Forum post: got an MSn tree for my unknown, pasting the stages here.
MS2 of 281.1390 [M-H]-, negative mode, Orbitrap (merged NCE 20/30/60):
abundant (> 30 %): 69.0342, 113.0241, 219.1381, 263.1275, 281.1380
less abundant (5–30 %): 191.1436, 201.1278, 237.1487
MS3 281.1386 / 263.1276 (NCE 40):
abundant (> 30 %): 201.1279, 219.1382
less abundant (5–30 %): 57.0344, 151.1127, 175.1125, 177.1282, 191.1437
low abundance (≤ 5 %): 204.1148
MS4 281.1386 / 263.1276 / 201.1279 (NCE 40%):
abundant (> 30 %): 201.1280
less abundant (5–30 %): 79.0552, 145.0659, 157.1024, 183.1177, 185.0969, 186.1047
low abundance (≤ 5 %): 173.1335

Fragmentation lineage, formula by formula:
C15H21O5-, minus H2O gives C15H19O4-, minus CH2O3 gives C14H17O-
Formula: C15H22O5
Smiles: CC1(C)CC2C(O)C3=C(CC(C)(O)C2C1)C(=O)OC3O
Name: Lactarolide a
Reported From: Lactarius scrobiculatus, Lactarius pallidus, Lactarius blennius
